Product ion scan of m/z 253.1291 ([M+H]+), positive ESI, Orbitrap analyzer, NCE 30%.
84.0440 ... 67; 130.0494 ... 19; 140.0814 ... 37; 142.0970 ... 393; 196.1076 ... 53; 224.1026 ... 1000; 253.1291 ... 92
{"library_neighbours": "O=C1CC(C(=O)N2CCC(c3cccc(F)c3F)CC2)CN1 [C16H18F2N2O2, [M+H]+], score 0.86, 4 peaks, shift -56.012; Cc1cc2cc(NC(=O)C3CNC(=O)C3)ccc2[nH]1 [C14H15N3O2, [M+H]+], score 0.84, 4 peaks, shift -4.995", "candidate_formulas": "C9H18F2N4S (-0.8 ppm), C11H16N4O3 (-1.7 ppm), C10H20O7 (+3.7 ppm); 5 CHNOPSFCl formulas within 5 ppm", "formula": "C11H16N4O3", "smiles": "O=C1CC(C(=O)N2CCN3C(=O)NCC3C2)CN1"}
